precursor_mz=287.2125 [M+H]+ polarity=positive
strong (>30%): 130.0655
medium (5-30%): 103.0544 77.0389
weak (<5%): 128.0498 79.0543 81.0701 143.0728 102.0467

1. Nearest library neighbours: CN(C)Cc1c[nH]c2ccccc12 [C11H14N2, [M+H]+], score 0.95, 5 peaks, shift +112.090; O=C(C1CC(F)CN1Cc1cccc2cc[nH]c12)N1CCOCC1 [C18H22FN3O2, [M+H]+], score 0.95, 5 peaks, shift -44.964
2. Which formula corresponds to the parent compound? C18H26N2O
3. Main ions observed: 130.0655 C9H8N+, 128.0498 C9H6N+, 77.0389 C6H5+
4. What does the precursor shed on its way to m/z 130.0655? C9H19NO
5. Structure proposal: CC(CCc1c[nH]c2ccccc12)NC1CCCC(O)C1
6. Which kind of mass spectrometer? Bruker timsTOF Pro 2
7. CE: 60 eV
8. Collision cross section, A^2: 166.4
